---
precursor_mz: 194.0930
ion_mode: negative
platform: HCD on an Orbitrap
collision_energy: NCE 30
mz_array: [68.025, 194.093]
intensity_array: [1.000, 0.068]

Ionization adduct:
[M-H]-
What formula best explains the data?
C9H13N3O2
Determine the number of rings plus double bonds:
5
Enter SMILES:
O=C(O)C1CCCCC1n1cncn1
